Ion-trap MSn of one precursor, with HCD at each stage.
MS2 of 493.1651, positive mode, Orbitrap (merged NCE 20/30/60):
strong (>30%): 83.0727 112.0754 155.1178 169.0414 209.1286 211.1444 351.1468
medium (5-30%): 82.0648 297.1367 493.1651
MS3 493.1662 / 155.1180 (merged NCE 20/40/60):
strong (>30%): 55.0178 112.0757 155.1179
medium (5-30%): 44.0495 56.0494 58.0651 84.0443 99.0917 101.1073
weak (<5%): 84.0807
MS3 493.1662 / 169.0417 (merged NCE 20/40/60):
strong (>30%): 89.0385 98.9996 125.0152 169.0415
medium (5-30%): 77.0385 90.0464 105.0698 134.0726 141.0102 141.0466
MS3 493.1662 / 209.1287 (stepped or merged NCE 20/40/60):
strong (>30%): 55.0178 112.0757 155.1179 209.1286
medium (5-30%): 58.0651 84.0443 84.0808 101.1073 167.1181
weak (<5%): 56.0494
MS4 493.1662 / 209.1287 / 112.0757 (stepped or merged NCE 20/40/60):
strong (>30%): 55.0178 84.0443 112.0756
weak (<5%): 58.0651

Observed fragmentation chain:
C25H31Cl2N2O4+, minus C17H16Cl2O3 gives C8H15N2O+
C25H31Cl2N2O4+, minus C16H21ClN2O3 gives C9H10ClO+
C25H31Cl2N2O4+, minus C14H14Cl2O2 gives C11H17N2O2+, minus C5H7NO gives C6H10NO+
1. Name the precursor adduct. [M+H]+
2. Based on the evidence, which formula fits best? C25H30Cl2N2O4
3. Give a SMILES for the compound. Cc1cc(Cl)ccc1OC(C)C(=O)N1CCCN(C(=O)C(C)Oc2ccc(Cl)cc2C)CC1
4. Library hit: 1,4-bis[2-(4-chloro-2-methylphenoxy)propanoyl]-1,4-diazepane
